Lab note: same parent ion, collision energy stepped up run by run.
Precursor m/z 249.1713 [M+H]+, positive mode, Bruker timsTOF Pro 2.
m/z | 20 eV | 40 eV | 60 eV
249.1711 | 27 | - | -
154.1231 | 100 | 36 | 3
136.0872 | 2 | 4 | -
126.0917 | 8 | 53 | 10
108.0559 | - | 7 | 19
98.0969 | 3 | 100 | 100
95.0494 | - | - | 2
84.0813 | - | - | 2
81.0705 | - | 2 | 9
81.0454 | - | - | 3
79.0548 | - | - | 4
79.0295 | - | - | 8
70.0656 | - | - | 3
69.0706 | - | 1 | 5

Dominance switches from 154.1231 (C9H16NO+) to 98.0969 (C6H12N+) across the collision energy range.
- Which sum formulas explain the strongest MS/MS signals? 154.1231 C9H16NO+, 126.0917 C7H12NO+, 108.0559 C5H6N3+, 98.0969 C6H12N+
- Provide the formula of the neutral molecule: C13H20N4O
- Identify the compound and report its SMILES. O=C1CCCCCN1CCCNc1cnccn1
